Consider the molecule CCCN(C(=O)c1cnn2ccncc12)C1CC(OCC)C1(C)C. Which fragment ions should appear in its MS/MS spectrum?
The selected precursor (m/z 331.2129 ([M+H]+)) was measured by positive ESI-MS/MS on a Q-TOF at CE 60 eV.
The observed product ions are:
large (>30%):
118.0408 146.0356 148.0510
medium (5-30%):
91.0297 117.0455 119.0496 120.0561 174.0547
